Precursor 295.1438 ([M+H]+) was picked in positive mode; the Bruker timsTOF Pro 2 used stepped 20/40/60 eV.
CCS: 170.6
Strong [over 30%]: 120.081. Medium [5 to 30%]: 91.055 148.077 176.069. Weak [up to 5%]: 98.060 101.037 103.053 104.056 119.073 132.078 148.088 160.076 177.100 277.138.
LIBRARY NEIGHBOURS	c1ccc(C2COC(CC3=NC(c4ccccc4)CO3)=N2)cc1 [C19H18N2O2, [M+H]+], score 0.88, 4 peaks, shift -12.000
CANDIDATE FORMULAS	C8H16F2N8O2 (+0.3 ppm), C18H18N2O2 (-1.0 ppm), C13H21F3N2S (-4.2 ppm), C11H23FN4S2 (+5.8 ppm), C16H17F3N2 (+7.3 ppm); 25 CHNOPSFCl formulas within 10 ppm
FORMULA	C18H18N2O2
SMILES	C(C(=O)NCC(=O)N1CCc2ccccc21)c1ccccc1
